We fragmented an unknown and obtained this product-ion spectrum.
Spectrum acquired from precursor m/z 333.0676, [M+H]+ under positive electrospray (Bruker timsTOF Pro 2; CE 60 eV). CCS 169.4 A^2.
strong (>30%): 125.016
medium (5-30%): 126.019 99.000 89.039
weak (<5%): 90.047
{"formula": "C13H17ClN2O4S", "smiles": "COC1CC(C(N)=O)N(S(=O)(=O)c2cc(Cl)ccc2C)C1"}
